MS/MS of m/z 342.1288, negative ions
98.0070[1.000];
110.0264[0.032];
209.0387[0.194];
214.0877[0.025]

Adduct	[M-H]-
Candidate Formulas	C11H21N9S2 (-0.2 ppm), C18H21N3O2S (+1.8 ppm), C10H17N9O5 (+2.4 ppm), C10H25N5O4S2 (+3.7 ppm), C14H17N9S (+9.7 ppm); 59 CHNOPSFCl formulas within 10 ppm
Formula	C18H21N3O2S
Smiles	C1(C(=O)NCc2nc(C)cs2)CC(=O)N(CCc2ccccc2)C1
Name	N-[(4-methyl-1,3-thiazol-2-yl)methyl]-5-oxo-1-(2-phenylethyl)pyrrolidine-3-carboxamide
Instrument	Bruker timsTOF Pro 2
Collision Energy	40 eV
Ccs	189.4
